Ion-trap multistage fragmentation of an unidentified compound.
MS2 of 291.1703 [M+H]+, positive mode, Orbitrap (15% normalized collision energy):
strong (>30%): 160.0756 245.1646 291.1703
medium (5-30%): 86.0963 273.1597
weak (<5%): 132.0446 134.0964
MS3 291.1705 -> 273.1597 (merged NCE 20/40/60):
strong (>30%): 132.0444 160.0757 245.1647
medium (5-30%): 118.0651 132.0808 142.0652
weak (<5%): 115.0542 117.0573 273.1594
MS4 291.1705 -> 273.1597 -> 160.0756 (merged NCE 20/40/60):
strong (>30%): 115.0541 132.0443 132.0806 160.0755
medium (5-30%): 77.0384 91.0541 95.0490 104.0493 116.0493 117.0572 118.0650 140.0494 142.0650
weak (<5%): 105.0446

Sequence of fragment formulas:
C16H23N2O3+ -(H2O)-> C16H21N2O2+ -(C6H11NO)-> C10H10NO+
Formula: C16H22N2O3
Smiles: c1cccc2c1N(C(=O)NC(C(=O)O)C(C)CC)CCC2
